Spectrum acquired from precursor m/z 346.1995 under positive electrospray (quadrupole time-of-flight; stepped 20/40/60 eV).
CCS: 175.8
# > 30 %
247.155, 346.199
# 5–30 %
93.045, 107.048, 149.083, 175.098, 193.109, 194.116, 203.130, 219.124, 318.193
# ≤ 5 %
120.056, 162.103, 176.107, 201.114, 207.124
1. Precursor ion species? [M+H]+
2. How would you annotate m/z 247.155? C13H19N4O+
3. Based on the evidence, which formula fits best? C16H23N7O2
4. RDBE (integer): 9
5. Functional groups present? alcohol, aniline nitrogen, piperidine, morpholine, pyrimidine
6. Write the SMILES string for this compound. c1(N2CCOCC2)nccc(N2CCCC(n3cc(CO)nn3)C2)n1
7. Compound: (1-{1-[2-(morpholin-4-yl)pyrimidin-4-yl]piperidin-3-yl}-1H-1,2,3-triazol-4-yl)methanol
